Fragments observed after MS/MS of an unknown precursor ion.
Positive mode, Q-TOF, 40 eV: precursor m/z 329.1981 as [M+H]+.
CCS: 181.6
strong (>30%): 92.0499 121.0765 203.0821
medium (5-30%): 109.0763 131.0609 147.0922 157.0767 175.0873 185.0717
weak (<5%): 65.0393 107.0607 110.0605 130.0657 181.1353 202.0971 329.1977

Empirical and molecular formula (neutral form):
C18H24N4O2
Detected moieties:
lactam; pyridine
Resolved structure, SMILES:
CC(C)(C)CCc1noc(C2CC(=O)N(Cc3ccccn3)C2)n1
